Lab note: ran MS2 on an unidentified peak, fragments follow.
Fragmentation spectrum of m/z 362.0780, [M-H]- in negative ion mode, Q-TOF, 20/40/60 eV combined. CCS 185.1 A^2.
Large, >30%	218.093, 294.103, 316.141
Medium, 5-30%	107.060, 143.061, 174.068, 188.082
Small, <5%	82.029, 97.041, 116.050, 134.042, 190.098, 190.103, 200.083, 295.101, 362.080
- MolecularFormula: C17H15F2N3O2S
- Structural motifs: sulfonamide; benzene ring; imidazole; aryl fluoride
- Connectivity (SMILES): c1ccc(-n2ccnc2)c(CNS(=O)(=O)Cc2ccc(F)cc2F)c1
- Proposed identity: 1-(2,4-difluorophenyl)-N-{[2-(1H-imidazol-1-yl)phenyl]methyl}methanesulfonamide
